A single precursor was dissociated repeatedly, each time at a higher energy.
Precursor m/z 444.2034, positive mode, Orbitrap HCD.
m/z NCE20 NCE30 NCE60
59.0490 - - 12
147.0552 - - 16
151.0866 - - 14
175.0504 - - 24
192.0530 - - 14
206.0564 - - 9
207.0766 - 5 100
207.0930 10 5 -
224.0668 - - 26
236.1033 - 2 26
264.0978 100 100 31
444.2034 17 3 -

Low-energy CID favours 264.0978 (C12H14N3O4+), whereas high-energy CID favours 207.0766 (C10H11N2O3+).
adduct: [M+H]+
formula: C22H26FN5O4
smiles: COCCn1c(C(=O)N2CCN(c3ccccc3F)CC2)cc2c(=O)n(C)c(=O)n(C)c21
